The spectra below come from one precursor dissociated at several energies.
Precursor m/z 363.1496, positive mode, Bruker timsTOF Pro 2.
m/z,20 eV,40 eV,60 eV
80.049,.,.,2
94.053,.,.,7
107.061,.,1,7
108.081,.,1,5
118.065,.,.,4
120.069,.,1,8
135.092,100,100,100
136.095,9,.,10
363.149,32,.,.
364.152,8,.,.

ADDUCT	[M+H]+
FRAGMENTS	135.092 C8H11N2+
FORMULA	C17H22N4O3S
NAME	4-[({5H,6H,7H,8H-imidazo[1,2-a]pyridin-2-yl}methyl)(methyl)sulfamoyl]-N-methylbenzamide
SMILES	CNC(=O)c1ccc(S(=O)(=O)N(C)Cc2cn3c(n2)CCCC3)cc1
